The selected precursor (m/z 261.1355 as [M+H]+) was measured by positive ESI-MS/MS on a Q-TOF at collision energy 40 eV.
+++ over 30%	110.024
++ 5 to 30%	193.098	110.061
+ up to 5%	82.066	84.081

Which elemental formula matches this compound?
C13H16N4O2
Name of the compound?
5-methyl-3-{2-[(1H-pyrazol-1-yl)methyl]pyrrolidine-1-carbonyl}-1,2-oxazole
Molecular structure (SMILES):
Cc1cc(C(=O)N2CCCC2Cn2cccn2)no1
